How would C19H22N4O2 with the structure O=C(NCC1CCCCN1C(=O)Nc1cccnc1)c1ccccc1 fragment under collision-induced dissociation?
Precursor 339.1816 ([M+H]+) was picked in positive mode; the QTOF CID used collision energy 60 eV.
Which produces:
m/z 77.0393 (I 0.61)
m/z 81.0706 (I 0.06)
m/z 93.0452 (I 0.04)
m/z 98.0970 (I 0.08)
m/z 105.0340 (I 0.73)
m/z 121.0400 (I 1.00)
m/z 202.1233 (I 0.08)
